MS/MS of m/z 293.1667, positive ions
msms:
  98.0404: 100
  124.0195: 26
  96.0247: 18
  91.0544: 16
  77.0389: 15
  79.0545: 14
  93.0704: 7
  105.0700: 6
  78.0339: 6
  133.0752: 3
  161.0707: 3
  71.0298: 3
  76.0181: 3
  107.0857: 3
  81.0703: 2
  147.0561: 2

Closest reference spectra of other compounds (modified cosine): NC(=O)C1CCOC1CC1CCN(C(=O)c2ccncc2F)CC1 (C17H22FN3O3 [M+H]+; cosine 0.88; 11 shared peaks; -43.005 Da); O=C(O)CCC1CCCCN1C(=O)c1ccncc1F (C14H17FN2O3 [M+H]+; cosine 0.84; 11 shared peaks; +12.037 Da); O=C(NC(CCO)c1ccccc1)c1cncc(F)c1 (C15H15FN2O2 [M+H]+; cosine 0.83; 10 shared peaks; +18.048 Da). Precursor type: [M+H]+. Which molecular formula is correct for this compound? C16H21FN2O2. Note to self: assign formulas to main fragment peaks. 124.0195 C6H3FNO+, 98.0404 C5H5FN+, 96.0247 C5H3FN+. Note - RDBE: 7. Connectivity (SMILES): O=C(c1ccncc1F)N1CCC2(CCC(O)CC2)CC1. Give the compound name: 3-(3-fluoropyridine-4-carbonyl)-3-azaspiro[5.5]undecan-9-ol. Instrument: Bruker timsTOF Pro 2. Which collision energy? 60 eV. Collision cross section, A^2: 178.3.
